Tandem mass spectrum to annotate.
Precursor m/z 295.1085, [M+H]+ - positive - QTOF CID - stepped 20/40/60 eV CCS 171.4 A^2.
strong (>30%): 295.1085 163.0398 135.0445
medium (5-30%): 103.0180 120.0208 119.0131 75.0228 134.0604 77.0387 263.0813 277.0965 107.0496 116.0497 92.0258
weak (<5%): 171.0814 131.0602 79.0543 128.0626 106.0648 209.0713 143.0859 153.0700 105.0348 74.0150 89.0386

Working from [M+H]+: M = 295.1085 - 1.0073 = 294.1012 Da.
Note: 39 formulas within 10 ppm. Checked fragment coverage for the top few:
C14H15FN2O4 -1.2 ppm, 92%
C17H14N2O3 +2.7 ppm, 95%
C15H19O4P -3.0 ppm, 84%
C16H19ClO3 -3.6 ppm, 84%
C14H18N2O3S -8.8 ppm, 91%
Chosen: C17H14N2O3. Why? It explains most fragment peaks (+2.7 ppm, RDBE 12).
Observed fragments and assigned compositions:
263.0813 C16H11N2O2+, loss of methanol (CH4O)
163.0398 C9H7O3+, loss of C8H8N2
135.0445 C8H7O2+, loss of C9H8N2O
134.0604 C8H8NO+, loss of C9H7NO2
120.0208 C7H4O2+, loss of C10H11N2O
119.0131 C7H3O2+, loss of C10H12N2O
103.0180 C7H3O+, loss of C10H12N2O2
77.0387 C6H5+, loss of C11H10N2O3; phenyl
75.0228 C6H3+, loss of C11H12N2O3
Spectrum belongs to methyl 3-[(1H-indol-4-yl)carbamoyl]benzoate (C17H14N2O3); structure given as COC(=O)c1cccc(C(=O)Nc2cccc3[nH]ccc23)c1.
